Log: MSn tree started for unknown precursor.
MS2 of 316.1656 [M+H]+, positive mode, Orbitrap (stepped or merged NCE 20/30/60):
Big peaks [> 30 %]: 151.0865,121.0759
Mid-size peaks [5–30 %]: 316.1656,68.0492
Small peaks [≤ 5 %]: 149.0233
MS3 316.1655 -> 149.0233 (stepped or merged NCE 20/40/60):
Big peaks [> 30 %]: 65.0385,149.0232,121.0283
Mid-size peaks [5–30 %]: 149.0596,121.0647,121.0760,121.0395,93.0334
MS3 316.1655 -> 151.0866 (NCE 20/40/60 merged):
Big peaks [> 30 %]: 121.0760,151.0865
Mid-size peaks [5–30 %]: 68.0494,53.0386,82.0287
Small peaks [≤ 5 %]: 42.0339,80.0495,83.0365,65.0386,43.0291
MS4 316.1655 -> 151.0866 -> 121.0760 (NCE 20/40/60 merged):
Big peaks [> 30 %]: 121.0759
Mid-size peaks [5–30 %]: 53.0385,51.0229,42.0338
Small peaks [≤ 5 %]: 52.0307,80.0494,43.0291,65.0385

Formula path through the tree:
C17H22N3O3+ -(C9H11NO2)-> C8H11N2O+ -(CH2O)-> C7H9N2+
FORMULA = C17H21N3O3
SMILES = Cc1ccccc1OCC(=O)NCc1nn(C)c2c1COCC2
